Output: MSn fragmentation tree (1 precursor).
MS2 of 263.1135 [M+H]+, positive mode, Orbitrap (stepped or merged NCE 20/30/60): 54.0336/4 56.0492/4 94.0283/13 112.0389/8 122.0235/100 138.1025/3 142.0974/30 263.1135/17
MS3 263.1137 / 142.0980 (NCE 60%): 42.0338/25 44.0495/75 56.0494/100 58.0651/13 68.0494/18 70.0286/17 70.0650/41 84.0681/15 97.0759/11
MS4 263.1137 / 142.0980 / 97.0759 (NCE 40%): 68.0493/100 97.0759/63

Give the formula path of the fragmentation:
C12H15N4O3+, minus C6H3NO2 gives C6H12N3O+, minus CH3NO gives C5H9N2+
formula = C12H14N4O3
smiles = O=C(c1ccc(=O)[nH]c1)N1CCN2C(=O)NCC2C1
name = 7-(6-hydroxypyridine-3-carbonyl)-octahydroimidazo[1,5-a]pyrazin-3-one
